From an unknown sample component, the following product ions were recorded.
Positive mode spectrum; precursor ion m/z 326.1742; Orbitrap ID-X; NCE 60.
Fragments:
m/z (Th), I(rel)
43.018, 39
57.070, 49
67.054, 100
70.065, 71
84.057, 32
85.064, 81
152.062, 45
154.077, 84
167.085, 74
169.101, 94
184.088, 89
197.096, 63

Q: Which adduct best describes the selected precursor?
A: [M+H]+
Q: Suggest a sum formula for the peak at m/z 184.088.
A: C13H12O+
Q: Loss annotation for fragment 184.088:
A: C7H12NO2
Q: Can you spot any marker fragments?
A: 57.070 = butyl cation
Q: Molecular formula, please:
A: C20H23NO3
Q: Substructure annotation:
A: amide; benzene ring
Q: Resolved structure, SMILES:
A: N(CC1CCCO1)C(=O)COc1ccc(-c2ccc(C)cc2)cc1
Q: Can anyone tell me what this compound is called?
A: 2-[4-(4-methylphenyl)phenoxy]-N-(oxolan-2-ylmethyl)acetamide
